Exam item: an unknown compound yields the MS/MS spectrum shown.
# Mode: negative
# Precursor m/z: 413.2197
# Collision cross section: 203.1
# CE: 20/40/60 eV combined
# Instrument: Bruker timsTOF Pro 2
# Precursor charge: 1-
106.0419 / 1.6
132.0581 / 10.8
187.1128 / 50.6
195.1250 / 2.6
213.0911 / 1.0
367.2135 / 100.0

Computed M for [M+HCOO]-: 413.2197 - 44.9982 = 368.2215
Formula: C21H28N4O2, +0.7 ppm, RDBE 10 (one of 39 candidates at 10 ppm).
Peak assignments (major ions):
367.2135 C21H27N4O2-, loss of formic acid from the adduct (CH2O2)
187.1128 C13H15O-, loss of C9H14N4O3
Proposed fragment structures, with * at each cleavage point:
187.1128 *C1CC12CC(C)(C)Oc1ccccc12
Correct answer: CC(C)c1nnc(CNC(=O)C2CC23CC(C)(C)Oc2ccccc23)n1C with formula C21H28N4O2
